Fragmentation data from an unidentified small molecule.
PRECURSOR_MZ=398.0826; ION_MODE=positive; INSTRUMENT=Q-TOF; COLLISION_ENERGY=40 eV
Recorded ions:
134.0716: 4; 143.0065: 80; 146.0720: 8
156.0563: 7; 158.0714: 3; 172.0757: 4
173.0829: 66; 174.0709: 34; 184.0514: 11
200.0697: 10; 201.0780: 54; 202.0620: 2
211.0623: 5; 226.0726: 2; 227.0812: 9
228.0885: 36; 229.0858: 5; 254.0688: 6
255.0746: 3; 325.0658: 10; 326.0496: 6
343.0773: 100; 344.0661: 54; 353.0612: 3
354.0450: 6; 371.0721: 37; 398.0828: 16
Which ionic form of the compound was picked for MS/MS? [M+H]+. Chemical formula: C19H13ClFN5O2. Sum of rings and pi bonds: 15. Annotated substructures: amide, benzene ring, pyrazole, pyrimidine, aryl fluoride, aryl chloride. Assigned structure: O=C(Cc1c(F)cccc1Cl)Nc1ccc(-n2ncc3c(=O)[nH]cnc32)cc1.
